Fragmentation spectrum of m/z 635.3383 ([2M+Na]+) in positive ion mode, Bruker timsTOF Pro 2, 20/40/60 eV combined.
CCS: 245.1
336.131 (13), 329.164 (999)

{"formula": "C17H23FN2O2", "fragments": "329.164 C17H23FN2NaO2+"}
